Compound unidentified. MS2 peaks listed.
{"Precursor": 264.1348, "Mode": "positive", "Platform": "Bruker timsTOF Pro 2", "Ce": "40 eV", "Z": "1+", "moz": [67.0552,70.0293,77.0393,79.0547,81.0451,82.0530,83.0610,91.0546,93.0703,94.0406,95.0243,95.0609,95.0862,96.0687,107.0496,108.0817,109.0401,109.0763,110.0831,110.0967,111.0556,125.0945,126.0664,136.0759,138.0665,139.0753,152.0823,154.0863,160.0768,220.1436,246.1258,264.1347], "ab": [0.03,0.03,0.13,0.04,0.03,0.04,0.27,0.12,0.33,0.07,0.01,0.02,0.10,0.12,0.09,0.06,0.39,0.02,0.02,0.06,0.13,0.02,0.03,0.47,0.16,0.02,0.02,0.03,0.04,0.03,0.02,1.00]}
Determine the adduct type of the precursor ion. [M+H]+
Exact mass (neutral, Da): 263.1270
Propose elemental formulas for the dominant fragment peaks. 136.0759 C8H10NO+, 109.0401 C5H5N2O+, 93.0703 C7H9+
Peak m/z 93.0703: C7H9+
What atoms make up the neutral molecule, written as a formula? C13H17N3O3
Structure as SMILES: Cn1cncc1C(=O)N1CCC2(C(=O)O)CCCC12
Annotated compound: rac-(3aR,6aS)-1-(1-methyl-1H-imidazole-5-carbonyl)-octahydrocyclopenta[b]pyrrole-3a-carboxylic acid
